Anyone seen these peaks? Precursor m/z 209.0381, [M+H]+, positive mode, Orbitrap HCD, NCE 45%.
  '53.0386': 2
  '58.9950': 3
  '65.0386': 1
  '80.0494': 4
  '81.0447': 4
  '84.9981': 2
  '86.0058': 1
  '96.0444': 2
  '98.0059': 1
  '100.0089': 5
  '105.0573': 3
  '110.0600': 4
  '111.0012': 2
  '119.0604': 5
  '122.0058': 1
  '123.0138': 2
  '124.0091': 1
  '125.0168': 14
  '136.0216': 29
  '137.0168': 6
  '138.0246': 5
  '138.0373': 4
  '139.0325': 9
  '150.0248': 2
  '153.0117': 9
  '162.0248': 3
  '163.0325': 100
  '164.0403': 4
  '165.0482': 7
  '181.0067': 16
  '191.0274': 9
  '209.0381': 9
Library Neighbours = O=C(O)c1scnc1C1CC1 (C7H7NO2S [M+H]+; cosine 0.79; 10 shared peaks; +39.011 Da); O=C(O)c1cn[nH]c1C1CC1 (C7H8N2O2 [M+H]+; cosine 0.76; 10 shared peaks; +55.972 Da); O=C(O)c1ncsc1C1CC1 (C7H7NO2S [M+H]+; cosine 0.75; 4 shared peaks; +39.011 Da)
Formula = C9H8N2O2S
Precursor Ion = C9H9N2O2S+
Neutral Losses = H2O (water) to 191.0274, C2H4 (ethylene) to 181.0067, CO2 (carbon dioxide) to 165.0482, CH2O2 (formic acid (or H2O + CO)) to 163.0325
Groups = carboxylic acid, imidazole, thiazole
Smiles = O=C(O)c1c(C2CC2)nc2sccn12
Name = 6-cyclopropylimidazo[2,1-b][1,3]thiazole-5-carboxylic acid
